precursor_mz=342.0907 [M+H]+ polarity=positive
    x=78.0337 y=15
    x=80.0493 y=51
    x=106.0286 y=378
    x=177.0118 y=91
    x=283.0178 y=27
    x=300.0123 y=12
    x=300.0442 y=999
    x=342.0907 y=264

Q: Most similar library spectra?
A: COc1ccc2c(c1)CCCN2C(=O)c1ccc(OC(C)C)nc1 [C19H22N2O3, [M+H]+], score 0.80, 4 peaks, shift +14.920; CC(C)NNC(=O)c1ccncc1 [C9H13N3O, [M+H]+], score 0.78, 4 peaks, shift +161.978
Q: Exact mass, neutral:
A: 341.0834
Q: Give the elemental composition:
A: C17H15N3O3S
Q: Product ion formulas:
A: 300.0442 C14H10N3O3S+; 177.0118 C8H5N2OS+; 106.0286 C6H4NO+; 80.0493 C5H6N+
Q: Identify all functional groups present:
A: ester, amide, benzene ring, pyridine, thiazole
Q: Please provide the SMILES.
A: CC(C)OC(=O)c1ccc2nc(NC(=O)c3cccnc3)sc2c1
Q: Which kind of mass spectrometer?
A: Orbitrap ID-X
Q: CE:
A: NCE 30
